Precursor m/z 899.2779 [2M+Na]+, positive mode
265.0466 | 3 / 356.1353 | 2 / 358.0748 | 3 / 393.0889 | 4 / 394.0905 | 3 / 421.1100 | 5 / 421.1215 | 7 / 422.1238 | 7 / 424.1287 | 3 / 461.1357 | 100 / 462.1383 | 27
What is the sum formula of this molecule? C19H21F3N6OS. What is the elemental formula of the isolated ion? C38H42F6N12NaO2S2+. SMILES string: n1c(-c2ccccn2)noc1C1(C(F)(F)F)CCN(Cc2ncc(CN(C)C)s2)C1. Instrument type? Bruker timsTOF Pro 2. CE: 60 eV. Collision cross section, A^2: 263.1.
